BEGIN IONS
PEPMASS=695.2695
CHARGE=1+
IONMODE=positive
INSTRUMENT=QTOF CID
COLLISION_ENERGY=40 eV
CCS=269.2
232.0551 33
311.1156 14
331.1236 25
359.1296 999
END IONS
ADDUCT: [2M+Na]+
FORMULA: C16H18F2N4O2
